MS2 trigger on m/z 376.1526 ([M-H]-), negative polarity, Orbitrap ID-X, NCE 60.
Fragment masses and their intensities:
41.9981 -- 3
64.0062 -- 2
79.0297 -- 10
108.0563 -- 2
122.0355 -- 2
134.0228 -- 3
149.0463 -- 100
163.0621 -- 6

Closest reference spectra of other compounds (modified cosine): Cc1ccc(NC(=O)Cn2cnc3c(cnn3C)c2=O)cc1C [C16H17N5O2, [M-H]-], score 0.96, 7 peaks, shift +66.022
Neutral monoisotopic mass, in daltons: 377.1600
Which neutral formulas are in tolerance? C19H19N7O2 (-0.4 ppm), C12H29Cl2N5O4 (+0.6 ppm), C19H27N3OS2 (+0.9 ppm), C16H28NO7P (-1.2 ppm), C12H24F4N5O2P (-1.3 ppm); 46 CHNOPSFCl formulas within 5 ppm
Neutral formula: C19H19N7O2
Any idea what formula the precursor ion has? C19H18N7O2-
Characteristic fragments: 41.9981 = cyanate
Q: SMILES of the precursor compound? Cc1cc(NC(=O)Cn2cnc3c(cnn3C)c2=O)n(Cc2ccccc2)n1
